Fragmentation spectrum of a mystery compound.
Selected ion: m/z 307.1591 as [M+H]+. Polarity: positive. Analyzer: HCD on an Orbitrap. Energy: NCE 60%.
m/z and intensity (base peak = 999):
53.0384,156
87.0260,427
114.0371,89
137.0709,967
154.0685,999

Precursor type [M+H]+; M(neutral) = 307.1591 - 1.0073 = 306.1518 Da.
Formula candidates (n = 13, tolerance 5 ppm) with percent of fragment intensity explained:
C15H22N4OS +1.3 ppm, 100%
C12H23FN4O2S -2.5 ppm, 100%
C13H27N2O2PS -4.1 ppm, 100%
C14H27ClN2OS -4.7 ppm, 63%
C12H20F2N4O3 +4.8 ppm, 43%
Result: C15H22N4OS (+1.3 ppm, RDBE 7). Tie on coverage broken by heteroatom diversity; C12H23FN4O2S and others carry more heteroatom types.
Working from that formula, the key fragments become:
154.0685 C8H12NS+, loss of C7H11N3O
137.0709 C7H9N2O+, loss of C8H14N2S
114.0371 C5H8NS+, loss of C10H15N3O
Identity: N-[2-(4,5-dimethyl-1,3-thiazol-2-yl)propan-2-yl]-1,3,5-trimethyl-1H-pyrazole-4-carboxamide, C15H22N4OS, structure c1(C)sc(C(C)(C)NC(=O)c2c(C)nn(C)c2C)nc1C.
Remember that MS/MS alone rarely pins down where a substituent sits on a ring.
